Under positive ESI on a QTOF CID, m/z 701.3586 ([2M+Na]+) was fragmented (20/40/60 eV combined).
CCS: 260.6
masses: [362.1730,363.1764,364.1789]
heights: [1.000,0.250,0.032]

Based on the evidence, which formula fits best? C21H25NO3
Q: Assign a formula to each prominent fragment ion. 362.1730 C21H25NNaO3+
